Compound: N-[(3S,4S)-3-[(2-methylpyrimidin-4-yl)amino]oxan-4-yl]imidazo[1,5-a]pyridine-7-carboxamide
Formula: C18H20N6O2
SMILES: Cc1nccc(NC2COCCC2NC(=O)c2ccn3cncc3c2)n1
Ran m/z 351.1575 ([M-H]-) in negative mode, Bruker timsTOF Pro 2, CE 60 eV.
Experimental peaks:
major: [91.0308 [C5H3N2-]; 108.0573 [C5H6N3-]; 117.0459 [C7H5N2-]]
moderate: [67.0302]
minor: [134.0717 [C7H8N3-]; 159.0579 [C9H7N2O-]]
